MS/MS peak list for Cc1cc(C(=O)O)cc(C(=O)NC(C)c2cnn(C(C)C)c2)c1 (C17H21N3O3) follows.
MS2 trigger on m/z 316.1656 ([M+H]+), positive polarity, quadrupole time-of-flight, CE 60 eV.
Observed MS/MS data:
{68.051; 119 / 77.040; 145 C6H5+ / 79.055; 179 C6H7+ / 91.055; 87 C7H7+ / 95.061; 999 C5H7N2+ / 106.066; 111 C7H8N+ / 135.045; 106 C8H7O2+ / 163.040; 65 C9H7O3+}
